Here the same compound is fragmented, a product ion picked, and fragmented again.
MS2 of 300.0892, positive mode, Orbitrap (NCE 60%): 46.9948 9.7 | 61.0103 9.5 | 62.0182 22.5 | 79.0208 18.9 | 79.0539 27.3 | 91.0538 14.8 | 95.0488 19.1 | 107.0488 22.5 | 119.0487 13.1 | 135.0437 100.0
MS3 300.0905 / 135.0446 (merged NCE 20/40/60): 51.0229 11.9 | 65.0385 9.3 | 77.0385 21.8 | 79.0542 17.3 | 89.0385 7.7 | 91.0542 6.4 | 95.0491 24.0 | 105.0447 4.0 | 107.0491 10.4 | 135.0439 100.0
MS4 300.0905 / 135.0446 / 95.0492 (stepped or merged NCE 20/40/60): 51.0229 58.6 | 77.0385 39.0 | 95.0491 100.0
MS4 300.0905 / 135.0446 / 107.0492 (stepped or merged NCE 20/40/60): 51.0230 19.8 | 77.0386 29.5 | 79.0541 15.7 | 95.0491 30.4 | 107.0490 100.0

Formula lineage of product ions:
C13H18NO5S+, minus C5H11NO3S gives C8H7O2+, minus C2O gives C6H7O+
C13H18NO5S+, minus C5H11NO3S gives C8H7O2+, minus CO gives C7H7O+
{"adduct": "[M+H]+", "formula": "C13H17NO5S", "smiles": "C1COC(CS(=O)(=O)NCc2cccc(C(=O)O)c2)C1"}
